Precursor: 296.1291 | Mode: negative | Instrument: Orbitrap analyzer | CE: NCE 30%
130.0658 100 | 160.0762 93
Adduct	[M-H]-
Neutral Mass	297.1365
Candidate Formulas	C18H19NO3 (-0.4 ppm), C11H25ClN3O2P (-3.1 ppm), C13H28ClNS2 (+4.1 ppm); 16 CHNOPSFCl formulas within 5 ppm
Formula	C18H19NO3
Smiles	COc1ccc(C(O)CNC(=O)C=Cc2ccccc2)cc1
Name	(-)-aegeline
Reported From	Aegle marmelos, Zanthoxylum coriaceum and 1 more
